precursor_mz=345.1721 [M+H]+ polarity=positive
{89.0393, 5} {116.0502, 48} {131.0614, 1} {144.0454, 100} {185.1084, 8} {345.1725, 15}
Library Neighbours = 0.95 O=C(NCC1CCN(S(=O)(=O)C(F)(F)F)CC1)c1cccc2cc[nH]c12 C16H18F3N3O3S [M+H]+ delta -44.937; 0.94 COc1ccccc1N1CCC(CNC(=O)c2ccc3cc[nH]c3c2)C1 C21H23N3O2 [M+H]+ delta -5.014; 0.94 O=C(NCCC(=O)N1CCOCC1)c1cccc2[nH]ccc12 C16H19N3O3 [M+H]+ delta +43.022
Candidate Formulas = C10H23ClF2N8O (-0.9 ppm), C21H20N4O (+3.2 ppm), C10H26ClFN8S (-7.4 ppm), C15H25FN4O2S (-9.9 ppm); 51 CHNOPSFCl formulas within 10 ppm
Formula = C21H20N4O
Smiles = N#Cc1ccc(N2CCC(NC(=O)c3cccc4cc[nH]c34)CC2)cc1
Instrument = Bruker timsTOF Pro 2
Collision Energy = stepped 20/40/60 eV
Ccs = 188.8
